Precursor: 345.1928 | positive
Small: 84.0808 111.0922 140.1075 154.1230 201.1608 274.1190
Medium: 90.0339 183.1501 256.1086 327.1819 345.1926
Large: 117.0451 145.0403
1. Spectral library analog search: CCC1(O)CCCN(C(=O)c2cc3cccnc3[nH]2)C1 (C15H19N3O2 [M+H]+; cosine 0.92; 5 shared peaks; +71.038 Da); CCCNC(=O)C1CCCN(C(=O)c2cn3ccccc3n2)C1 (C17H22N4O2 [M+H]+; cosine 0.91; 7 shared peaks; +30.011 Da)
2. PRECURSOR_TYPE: [M+H]+
3. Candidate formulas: C18H24N4O3 (+2.0 ppm), C10H29ClN8OS (-5.3 ppm), C11H21FN10O2 (+6.5 ppm), C18H29FO3S (+9.8 ppm); 43 CHNOPSFCl formulas within 10 ppm
4. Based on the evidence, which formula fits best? C18H24N4O3
5. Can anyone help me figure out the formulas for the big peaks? 327.1819 C18H23N4O2+; 256.1086 C14H14N3O2+; 145.0403 C8H5N2O+; 117.0451 C7H5N2+; 90.0339 C6H4N+
6. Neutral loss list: H2O (water) to 327.1819
7. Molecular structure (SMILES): CCC(CO)NC(=O)C1CCCN(C(=O)c2ccc3[nH]ncc3c2)C1
8. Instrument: Bruker timsTOF Pro 2
9. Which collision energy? stepped 20/40/60 eV
10. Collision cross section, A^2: 187.2
